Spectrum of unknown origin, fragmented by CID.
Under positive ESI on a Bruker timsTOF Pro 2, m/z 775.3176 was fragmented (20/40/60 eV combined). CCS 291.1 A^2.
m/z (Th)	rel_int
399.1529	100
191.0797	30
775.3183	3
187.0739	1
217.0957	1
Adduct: [2M+Na]+
Formula: C19H24N2O6
Groups: carboxylic acid; amide; methoxy; benzene ring
Smiles: COc1ccc(C(CC(=O)O)NC(=O)c2cc(C(C)(C)C)on2)c(OC)c1
